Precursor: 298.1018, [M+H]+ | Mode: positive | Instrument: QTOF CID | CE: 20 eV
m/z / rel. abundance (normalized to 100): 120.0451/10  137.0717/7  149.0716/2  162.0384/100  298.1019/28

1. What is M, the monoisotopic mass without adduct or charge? 297.0936
2. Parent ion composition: C16H16N3OS+
3. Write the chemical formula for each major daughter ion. 162.0384 C9H8NS+; 137.0717 C7H9N2O+; 120.0451 C7H6NO+
4. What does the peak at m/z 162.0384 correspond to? C9H8NS+
5. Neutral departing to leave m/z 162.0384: C7H8N2O
6. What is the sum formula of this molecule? C16H15N3OS
7. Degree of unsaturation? 11
8. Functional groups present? amide; benzene ring; pyridine; thiazole
9. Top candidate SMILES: Cc1ncccc1C(=O)NCCc1nc2ccccc2s1
